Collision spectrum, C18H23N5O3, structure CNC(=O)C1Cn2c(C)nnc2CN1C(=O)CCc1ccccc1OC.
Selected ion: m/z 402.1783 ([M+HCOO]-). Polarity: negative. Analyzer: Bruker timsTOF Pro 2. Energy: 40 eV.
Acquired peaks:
137.0830:1.00;194.1049:0.86;261.1247:0.84;99.0558:0.56;160.0767:0.52;163.0623:0.47;
204.1035:0.43;109.0511:0.34
CCS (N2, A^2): 190.3
